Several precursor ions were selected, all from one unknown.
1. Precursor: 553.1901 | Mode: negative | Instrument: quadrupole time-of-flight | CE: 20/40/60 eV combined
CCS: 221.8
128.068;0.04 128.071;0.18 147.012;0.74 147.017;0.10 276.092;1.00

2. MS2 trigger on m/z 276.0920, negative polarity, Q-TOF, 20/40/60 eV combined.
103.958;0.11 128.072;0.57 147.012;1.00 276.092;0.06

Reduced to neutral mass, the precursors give 277.0987 from 553.1901 as [2M-H]-, 277.0993 from 276.0920 as [M-H]-.
- Molecular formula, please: C11H19NO5S
- What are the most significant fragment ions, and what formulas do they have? from the [M-H]- precursor, 147.012 C5H7O3S-; 128.072 C6H10NO2-; 103.958 C2O3S-
- Structural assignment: O=S(=O)(CC(=O)N1CCCC(C(=O)O)C1)C(C)C
- What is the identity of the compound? 1-[2-(propane-2-sulfonyl)acetyl]piperidine-3-carboxylic acid
